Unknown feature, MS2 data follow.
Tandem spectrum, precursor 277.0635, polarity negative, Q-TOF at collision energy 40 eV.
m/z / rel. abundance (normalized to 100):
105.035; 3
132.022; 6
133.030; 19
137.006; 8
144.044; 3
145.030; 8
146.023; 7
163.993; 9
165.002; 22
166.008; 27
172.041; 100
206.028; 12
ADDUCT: [M-H]-
FORMULA: C13H14N2O3S
SMILES: CC(=O)NCCc1nc(-c2ccc(O)cc2O)cs1
